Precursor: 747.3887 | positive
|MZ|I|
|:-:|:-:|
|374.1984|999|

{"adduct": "[2M+H]+", "neutral_mass": "373.1903", "formula": "C22H23N5O", "fragments": "374.1984 C22H24N5O+", "instrument": "Bruker timsTOF Pro 2", "collision_energy": "20 eV", "ccs": "274.6"}
